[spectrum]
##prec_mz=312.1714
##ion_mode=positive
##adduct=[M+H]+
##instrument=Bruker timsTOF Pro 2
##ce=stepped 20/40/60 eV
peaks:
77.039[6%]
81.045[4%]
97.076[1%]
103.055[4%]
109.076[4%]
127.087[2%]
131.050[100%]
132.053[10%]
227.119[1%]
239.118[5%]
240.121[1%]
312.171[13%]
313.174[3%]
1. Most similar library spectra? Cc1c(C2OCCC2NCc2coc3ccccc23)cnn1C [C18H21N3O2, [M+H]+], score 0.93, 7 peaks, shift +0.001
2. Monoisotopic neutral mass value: 311.1634
3. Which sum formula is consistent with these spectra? C18H21N3O2
4. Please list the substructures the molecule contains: secondary amine, benzene ring, furan, pyrazole
5. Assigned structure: c12ccoc1ccc(CNC1CCOC1c1ccnn1CC)c2
